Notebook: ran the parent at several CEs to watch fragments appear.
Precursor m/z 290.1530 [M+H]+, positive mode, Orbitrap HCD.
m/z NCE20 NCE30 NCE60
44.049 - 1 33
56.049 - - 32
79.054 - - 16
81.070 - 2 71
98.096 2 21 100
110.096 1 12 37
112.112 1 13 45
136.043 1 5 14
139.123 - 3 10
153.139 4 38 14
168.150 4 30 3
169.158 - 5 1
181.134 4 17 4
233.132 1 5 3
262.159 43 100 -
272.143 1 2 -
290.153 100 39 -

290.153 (C12H24N3O3S+) dominates at low energy and 98.096 (C6H12N+) at high energy.
Fragments	262.159 C11H24N3O2S+, 181.134 C10H17N2O+, 168.150 C9H18N3+, 153.139 C9H17N2+, 136.043 C4H10NO2S+, 112.112 C7H14N+, 110.096 C7H12N+, 98.096 C6H12N+
Formula	C12H23N3O3S
Smiles	O=S(=O)(CC)NCCN1CC(=O)NC2CCCCC21
